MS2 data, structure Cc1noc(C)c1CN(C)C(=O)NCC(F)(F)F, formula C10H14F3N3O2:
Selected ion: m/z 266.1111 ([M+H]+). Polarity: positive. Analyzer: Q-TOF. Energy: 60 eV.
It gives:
[82.064, 100] [68.049, 81] [80.050, 40] [67.041, 37] [69.045, 34] [106.010, 22] [69.034, 21] [119.042, 16]
Collision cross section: 153.1
